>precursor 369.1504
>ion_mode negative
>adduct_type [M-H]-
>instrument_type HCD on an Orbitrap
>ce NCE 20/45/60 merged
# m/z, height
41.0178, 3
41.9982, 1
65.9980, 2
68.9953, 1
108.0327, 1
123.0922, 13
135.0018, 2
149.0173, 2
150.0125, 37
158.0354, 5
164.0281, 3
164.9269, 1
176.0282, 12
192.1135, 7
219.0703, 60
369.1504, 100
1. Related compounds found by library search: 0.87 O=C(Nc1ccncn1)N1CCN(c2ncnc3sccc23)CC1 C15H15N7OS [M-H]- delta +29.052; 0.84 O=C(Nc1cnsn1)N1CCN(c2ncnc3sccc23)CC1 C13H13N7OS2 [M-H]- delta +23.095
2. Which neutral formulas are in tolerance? C18H22N6OS (+0.3 ppm), C16H24FN4O3P (+1.8 ppm), C15H20F6N4 (-4.2 ppm), C17H33Cl2O2P (-5.0 ppm); 44 CHNOPSFCl formulas within 5 ppm
3. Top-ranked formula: C18H22N6OS
4. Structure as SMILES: CC(C)(C)c1[nH]ncc1C(=O)N1CCN(c2ncnc3sccc23)CC1
